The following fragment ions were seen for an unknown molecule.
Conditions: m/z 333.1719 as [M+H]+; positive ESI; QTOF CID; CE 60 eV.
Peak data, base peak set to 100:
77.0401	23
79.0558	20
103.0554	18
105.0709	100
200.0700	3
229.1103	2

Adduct [M+H]+ -> M = 333.1719 - 1.0073 = 332.1646 Da
Taking C20H20N4O from the 42 candidates at 10 ppm (+2.7 ppm error, RDBE 13).
Working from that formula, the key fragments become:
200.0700 C10H8N4O+, loss of C10H13
105.0709 C8H9+, loss of C12H12N4O
103.0554 C8H7+, loss of C12H14N4O
79.0558 C6H7+, loss of C14H14N4O
77.0401 C6H5+, loss of C14H16N4O; phenyl
Answer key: 6-[(4-methylphenyl)methyl]-2-propyl-5H,6H-[1,2,4]triazolo[1,5-c]quinazolin-5-one (C20H20N4O); SMILES CCCc1nc2c3ccccc3n(Cc3ccc(C)cc3)c(=O)n2n1
